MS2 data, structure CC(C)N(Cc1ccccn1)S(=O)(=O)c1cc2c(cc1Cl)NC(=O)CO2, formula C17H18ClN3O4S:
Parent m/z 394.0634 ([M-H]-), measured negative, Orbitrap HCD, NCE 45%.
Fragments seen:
114.983;6%
119.001;2%
152.999;3%
180.994;100%
182.002;3%
196.989;31%
